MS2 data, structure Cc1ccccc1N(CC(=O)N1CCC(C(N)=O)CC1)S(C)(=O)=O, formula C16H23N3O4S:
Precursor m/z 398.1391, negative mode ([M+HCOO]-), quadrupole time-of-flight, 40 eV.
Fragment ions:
297.0927 (67), 286.0568 (40), 286.0514 (84), 285.0489 (62), 259.0668 (244), 179.0275 (210), 147.0553 (55), 134.0618 (66), 79.9572 (116), 78.9860 (999), 63.9636 (87)
Collision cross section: 189.5
